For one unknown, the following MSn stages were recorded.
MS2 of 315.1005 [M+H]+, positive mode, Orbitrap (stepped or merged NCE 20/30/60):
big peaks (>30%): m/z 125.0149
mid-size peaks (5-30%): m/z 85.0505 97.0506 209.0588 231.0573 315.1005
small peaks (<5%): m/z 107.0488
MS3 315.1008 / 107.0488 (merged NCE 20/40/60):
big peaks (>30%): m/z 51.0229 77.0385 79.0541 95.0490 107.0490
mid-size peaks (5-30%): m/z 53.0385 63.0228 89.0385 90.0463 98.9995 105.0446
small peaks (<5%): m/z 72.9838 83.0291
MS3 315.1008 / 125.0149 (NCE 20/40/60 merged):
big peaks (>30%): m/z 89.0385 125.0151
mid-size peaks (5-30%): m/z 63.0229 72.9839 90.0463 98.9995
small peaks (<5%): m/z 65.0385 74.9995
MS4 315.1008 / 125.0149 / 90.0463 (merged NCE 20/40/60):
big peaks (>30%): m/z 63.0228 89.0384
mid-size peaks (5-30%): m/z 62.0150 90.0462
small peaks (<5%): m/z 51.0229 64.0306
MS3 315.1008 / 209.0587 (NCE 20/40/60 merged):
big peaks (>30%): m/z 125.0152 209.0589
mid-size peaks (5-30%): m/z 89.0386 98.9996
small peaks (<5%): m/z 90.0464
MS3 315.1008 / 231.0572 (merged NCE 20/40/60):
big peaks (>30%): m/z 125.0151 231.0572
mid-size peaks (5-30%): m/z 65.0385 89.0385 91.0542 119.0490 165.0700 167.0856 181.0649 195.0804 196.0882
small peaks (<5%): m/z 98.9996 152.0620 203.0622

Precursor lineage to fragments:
C16H16ClN4O+, minus C9H9ClN4 gives C7H7O+
C16H16ClN4O+, minus C9H10N4O gives C7H6Cl+, minus Cl gives C7H6+
C16H16ClN4O+, minus C2H4N4 gives C14H12ClO+
Formula	C16H15ClN4O
Smiles	Clc1cccc(COc2ccccc2CNc2ncn[nH]2)c1
Name	N-{2-[(3-chlorobenzyl)oxy]benzyl}-1H-1,2,4-triazol-3-amine
